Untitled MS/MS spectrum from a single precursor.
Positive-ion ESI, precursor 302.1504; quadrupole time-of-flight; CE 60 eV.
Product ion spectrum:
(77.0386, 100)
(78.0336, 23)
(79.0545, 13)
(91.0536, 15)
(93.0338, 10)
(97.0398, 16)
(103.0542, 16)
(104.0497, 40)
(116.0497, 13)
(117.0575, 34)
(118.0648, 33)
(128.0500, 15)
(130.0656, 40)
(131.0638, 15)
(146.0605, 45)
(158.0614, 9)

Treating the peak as [M+H]+ leaves a neutral of 302.1504 - 1.0073 = 301.1431 Da.
31 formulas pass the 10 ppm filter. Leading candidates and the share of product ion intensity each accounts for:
C9H19N9OS -0.7 ppm, 94%
C16H19N3O3 +1.6 ppm, 97%
C10H20N7O2P +5.0 ppm, 91%
C9H16FN9O2 +6.7 ppm, 93%
Candidate C16H19N3O3 preferred (+1.6 ppm, RDBE 9); candidates such as C9H19N9OS achieve the same coverage only with more heteroatom kinds.
Reading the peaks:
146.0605 C9H8NO+, loss of C7H12N2O2
130.0656 C9H8N+, loss of C7H12N2O3
118.0648 C8H8N+, loss of C8H12N2O3
117.0575 C8H7N+, loss of C8H13N2O3
104.0497 C7H6N+, loss of C9H14N2O3
97.0398 C4H5N2O+, loss of C12H15NO2
91.0536 C7H7+, loss of C9H13N3O3
78.0336 C5H4N+, loss of C11H16N2O3
77.0386 C6H5+, loss of C10H15N3O3; phenyl
Fragment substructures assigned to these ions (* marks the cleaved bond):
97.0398 *Oc1ncccn1
77.0386 *c1cccc(*)c1
Note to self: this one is CC(C)CNC(=O)COc1cccc(Oc2ncccn2)c1, C16H19N3O3.
